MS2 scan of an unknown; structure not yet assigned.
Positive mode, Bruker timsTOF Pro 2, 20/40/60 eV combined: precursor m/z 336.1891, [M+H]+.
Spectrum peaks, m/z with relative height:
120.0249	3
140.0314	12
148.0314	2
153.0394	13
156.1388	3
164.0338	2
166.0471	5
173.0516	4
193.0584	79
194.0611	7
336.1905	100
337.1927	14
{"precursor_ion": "C18H24F2N3O+", "formula": "C18H23F2N3O", "rdbe": "8", "smiles": "CCC1(CO)CCN(Cc2ccn(-c3c(F)cccc3F)n2)CC1"}
